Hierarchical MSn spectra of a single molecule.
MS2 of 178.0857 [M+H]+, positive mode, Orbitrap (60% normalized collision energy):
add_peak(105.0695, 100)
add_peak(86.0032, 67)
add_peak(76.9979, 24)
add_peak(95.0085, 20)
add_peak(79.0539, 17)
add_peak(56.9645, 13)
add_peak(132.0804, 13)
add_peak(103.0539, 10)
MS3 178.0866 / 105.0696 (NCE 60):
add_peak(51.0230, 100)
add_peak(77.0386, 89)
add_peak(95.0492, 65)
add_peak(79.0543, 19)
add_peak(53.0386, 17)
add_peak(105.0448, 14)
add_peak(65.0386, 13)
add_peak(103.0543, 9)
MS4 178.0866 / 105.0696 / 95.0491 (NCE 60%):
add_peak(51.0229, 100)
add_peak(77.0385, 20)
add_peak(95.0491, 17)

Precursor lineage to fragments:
C10H12NO2+, minus C2H3NO2 gives C8H9+
1. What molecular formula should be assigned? C10H11NO2
2. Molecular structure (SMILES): O=C(O)CN1Cc2ccccc2C1
